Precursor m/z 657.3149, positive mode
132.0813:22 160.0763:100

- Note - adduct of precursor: [2M+H]+
- what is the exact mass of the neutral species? 328.1535
- Formula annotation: C17H20N4O3
- For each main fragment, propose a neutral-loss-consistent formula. 160.0763 C10H10NO+, 132.0813 C9H10N+
- Elucidated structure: Cc1noc(C2CC(O)CN2C(=O)c2ccc3c(c2)N(C)CC3)n1
- Instrument: Bruker timsTOF Pro 2
- Collision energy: 60 eV
- CCS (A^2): 243.2
